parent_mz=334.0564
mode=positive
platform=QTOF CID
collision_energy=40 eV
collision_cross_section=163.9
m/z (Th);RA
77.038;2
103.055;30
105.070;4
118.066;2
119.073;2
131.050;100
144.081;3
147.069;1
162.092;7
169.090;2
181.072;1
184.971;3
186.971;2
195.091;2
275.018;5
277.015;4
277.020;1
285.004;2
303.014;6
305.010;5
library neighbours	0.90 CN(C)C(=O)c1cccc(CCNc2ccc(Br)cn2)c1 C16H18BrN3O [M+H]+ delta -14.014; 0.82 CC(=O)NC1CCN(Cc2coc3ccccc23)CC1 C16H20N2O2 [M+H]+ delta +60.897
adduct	[M+H]+
formula	C15H16BrN3O
fragments	162.092 C10H12NO+; 131.050 C9H7O+; 103.055 C8H7+
groups	amide; benzene ring; pyridine; aryl bromide
name	3-{2-[(5-bromopyridin-2-yl)amino]ethyl}-N-methylbenzamide
smiles	c1nc(NCCc2cccc(C(=O)NC)c2)ccc1Br
